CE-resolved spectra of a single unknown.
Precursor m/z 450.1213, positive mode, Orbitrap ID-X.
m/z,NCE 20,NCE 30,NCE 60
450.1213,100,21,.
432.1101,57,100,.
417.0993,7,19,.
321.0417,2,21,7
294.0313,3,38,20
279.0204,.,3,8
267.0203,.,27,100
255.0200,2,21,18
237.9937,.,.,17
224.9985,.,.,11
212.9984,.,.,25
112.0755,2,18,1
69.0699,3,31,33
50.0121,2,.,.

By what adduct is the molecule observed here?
[M+H]+
Fragmentation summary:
432.1101 C19H20Cl2N7O+, 417.0993 C19H19Cl2N6O+, 321.0417 C13H11Cl2N6+, 255.0200 C10H9Cl2N4+, 237.9937 C10H6Cl2N3+, 112.0755 C6H10NO+, 69.0699 C5H9+
MolecularFormula:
C19H21Cl2N7O2
Structure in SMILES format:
Clc1ccc(Nc2nc(Nc3cnn(CCCCCC(=O)NO)c3)ncc2Cl)cc1
Any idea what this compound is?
JAK/HDAC-IN-1
